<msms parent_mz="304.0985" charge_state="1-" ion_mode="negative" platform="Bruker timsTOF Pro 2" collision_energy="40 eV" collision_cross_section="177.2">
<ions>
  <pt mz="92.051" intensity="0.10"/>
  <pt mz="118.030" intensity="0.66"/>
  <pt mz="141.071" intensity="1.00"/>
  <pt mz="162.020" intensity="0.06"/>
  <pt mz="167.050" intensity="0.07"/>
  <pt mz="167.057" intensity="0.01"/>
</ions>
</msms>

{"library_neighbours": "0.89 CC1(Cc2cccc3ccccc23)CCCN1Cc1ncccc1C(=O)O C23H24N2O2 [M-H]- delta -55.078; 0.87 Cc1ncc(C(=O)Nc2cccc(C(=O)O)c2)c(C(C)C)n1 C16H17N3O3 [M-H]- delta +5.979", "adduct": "[M-H]-", "formula": "C19H15NO3", "fragments": "167.050 C12H7O-, 162.020 C8H4NO3-, 141.071 C11H9-, 118.030 C7H4NO-, 92.051 C6H6N-", "smiles": "O=C(Cc1cccc2ccccc12)Nc1ccc(C(=O)O)cc1"}
